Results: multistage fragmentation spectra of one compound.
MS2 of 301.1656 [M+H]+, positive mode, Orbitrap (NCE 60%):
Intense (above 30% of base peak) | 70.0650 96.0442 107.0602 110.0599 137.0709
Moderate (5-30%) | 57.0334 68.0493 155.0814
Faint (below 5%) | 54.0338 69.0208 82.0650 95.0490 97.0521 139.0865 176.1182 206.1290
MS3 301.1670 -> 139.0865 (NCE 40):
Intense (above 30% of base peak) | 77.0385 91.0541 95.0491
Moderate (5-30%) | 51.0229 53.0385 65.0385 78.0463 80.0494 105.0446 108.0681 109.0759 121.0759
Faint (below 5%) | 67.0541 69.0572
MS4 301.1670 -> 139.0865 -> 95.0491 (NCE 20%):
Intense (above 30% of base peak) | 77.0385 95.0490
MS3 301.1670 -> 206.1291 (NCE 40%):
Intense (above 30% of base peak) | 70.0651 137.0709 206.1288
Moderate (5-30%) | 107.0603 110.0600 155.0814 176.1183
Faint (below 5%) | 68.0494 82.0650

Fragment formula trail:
C16H21N4O2+ -(C9H10N2O)-> C7H11N2O+ -(CH4N2)-> C6H7O+
C16H21N4O2+ -(C5H5NO)-> C11H16N3O+
{"formula": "C16H20N4O2", "smiles": "n1[nH]c2c(c1CN1CCC(Oc3cccnc3)C1)COCC2"}
